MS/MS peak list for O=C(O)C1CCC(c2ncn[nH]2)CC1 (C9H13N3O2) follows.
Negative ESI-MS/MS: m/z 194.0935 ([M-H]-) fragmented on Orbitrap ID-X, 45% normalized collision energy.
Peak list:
41.0141 3
68.0250 3
81.0329 8
82.0407 4
94.0408 2
107.0487 11
148.0878 10
150.1035 100
176.0830 2
194.0936 5
